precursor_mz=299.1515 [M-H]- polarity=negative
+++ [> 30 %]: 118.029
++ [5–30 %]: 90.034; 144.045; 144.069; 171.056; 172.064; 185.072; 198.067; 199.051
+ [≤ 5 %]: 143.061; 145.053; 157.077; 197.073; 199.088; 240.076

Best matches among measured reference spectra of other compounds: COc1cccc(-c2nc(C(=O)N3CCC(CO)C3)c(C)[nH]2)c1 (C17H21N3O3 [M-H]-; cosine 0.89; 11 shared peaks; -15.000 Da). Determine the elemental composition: C16H20N4O2. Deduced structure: COc1cccc(-c2nc(C(=O)N3CCNCC3)c(C)[nH]2)c1. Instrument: Bruker timsTOF Pro 2. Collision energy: 60 eV. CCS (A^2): 188.5.
